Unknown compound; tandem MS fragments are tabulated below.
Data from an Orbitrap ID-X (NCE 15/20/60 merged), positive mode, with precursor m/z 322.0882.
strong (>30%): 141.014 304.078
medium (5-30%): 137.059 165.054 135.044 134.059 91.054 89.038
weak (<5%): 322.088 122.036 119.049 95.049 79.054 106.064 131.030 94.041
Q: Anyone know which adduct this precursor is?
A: [M+H]+
Q: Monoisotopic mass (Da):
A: 321.0813
Q: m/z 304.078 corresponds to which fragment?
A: C16H12F2NO3+
Q: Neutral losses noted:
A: H2O (water) to 304.078
Q: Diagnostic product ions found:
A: 135.044 = methylenedioxybenzyl or methoxybenzoyl; 91.054 = benzyl/tropylium
Q: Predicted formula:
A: C16H13F2NO4
Q: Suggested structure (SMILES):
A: COc1cc(CNC(=O)c2cc(F)ccc2F)ccc1C(=O)O
